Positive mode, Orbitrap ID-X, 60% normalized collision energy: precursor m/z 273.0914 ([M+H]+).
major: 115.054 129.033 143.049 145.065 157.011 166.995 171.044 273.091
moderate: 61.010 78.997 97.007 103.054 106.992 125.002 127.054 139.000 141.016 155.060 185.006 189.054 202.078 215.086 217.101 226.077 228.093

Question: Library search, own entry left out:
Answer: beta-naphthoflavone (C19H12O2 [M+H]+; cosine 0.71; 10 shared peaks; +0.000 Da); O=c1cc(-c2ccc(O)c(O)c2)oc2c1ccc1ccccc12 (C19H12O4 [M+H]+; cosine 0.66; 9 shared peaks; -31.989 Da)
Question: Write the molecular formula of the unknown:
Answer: C19H12O2
Question: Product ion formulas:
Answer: 228.093 C18H12+; 226.077 C18H10+
Question: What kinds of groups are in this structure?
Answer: benzene ring
Question: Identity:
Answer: alpha-Naphthoflavone
Question: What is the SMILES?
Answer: O=c1cc(-c2ccccc2)oc2c1ccc1ccccc12
Question: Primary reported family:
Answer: Asteraceae
